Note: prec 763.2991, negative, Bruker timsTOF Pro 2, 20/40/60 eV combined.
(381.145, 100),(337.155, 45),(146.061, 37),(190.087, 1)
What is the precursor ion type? [2M-H]-. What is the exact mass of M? 382.1529. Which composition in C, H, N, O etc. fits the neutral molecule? C21H22N2O5. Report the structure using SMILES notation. COc1ccc(CNC(=O)CCN2C(=O)CCc3ccccc32)cc1C(=O)O. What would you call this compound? 2-methoxy-5-{[3-(2-oxo-1,2,3,4-tetrahydroquinolin-1-yl)propanamido]methyl}benzoic acid.
